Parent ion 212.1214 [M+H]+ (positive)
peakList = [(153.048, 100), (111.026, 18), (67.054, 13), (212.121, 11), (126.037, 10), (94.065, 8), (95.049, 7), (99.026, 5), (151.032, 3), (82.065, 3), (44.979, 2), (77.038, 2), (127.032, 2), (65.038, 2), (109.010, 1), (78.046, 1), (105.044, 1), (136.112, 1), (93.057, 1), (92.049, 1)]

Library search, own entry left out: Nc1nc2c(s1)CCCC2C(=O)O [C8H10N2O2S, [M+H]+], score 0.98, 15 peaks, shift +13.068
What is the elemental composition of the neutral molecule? C10H17N3S
Annotation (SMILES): CCCNC1CCc2nc(N)sc2C1
Which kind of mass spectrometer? Orbitrap ID-X
CE: stepped or merged NCE 20/30/60
